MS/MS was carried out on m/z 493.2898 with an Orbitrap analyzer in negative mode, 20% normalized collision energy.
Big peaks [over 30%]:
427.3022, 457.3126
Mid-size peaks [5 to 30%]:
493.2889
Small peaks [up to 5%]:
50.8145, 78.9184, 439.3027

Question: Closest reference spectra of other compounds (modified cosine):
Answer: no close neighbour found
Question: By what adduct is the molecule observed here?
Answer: [M+Cl]-
Question: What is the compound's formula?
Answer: C21H42N6O5
Question: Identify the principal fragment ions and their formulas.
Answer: 457.3126 C21H41N6O5-; 427.3022 C20H39N6O4-
Question: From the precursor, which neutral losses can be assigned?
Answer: ClH (hydrogen chloride) to 457.3126
Question: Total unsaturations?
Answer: 4
Question: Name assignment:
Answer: LSKL, Inhibitor of Thrombospondin (TSP-1)
Question: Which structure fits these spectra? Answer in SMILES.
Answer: CC(C)CC(N)C(=O)NC(CO)C(=O)NC(CCCCN)C(=O)NC(CC(C)C)C(N)=O
